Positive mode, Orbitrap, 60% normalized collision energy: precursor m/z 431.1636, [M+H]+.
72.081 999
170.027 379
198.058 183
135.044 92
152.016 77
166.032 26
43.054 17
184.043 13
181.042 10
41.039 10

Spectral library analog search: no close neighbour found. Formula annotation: C22H26N2O5S. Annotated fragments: 198.058 C9H12NO2S+; 170.027 C7H8NO2S+; 152.016 C7H6NOS+; 135.044 C8H7O2+; 72.081 C4H10N+. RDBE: 11. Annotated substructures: ester, amide, tertiary amine, benzene ring, thiophene. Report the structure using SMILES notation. CCOC(=O)c1c(NC(=O)Cc2ccc3c(c2)OCO3)sc2c1CCN(C(C)C)C2.
